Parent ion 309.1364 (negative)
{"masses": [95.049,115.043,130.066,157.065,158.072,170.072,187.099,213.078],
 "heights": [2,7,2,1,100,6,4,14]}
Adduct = [M-H]-
Formula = C17H18N4O2
Fragments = 213.078 C11H9N4O-; 187.099 C10H11N4-; 170.072 C10H8N3-; 158.072 C9H8N3-
Groups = amide; benzene ring; furan
Smiles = c1(C(=O)NCCc2nc(-c3ccccc3)n[nH]2)ccc(CC)o1
Name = 5-ethyl-N-[2-(3-phenyl-1H-1,2,4-triazol-5-yl)ethyl]furan-2-carboxamide
Instrument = Bruker timsTOF Pro 2
Collision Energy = 40 eV
Ccs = 191.6
